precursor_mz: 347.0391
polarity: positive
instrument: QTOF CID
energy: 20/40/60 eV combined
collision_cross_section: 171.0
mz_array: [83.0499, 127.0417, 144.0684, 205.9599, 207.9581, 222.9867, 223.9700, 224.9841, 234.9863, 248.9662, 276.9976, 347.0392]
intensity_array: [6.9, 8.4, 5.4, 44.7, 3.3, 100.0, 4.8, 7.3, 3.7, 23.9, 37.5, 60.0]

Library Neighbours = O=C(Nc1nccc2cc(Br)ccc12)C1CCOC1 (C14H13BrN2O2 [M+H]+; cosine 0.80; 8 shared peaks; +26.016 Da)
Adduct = [M+H]+
Formula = C16H15BrN2O2
Fragments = 276.9976 C12H10BrN2O+, 222.9867 C9H8BrN2+, 205.9599 C9H5BrN+
Groups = amide; benzene ring; pyridine; aryl bromide
Smiles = O=C(Nc1nccc2cc(Br)ccc12)C1CC12CCOC2
Name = N-(6-bromoisoquinolin-1-yl)-5-oxaspiro[2.4]heptane-1-carboxamide
